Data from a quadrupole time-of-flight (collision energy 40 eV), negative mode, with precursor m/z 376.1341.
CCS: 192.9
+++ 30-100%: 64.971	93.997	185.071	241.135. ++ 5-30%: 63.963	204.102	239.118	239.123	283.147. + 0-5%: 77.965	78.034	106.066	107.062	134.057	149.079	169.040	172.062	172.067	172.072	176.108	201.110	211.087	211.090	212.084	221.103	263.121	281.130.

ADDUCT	[M-H]-
FORMULA	C18H23N3O4S
SMILES	CNS(=O)(=O)c1cc(C(=O)N2CCCCCC2c2ccncc2)c(C)o1
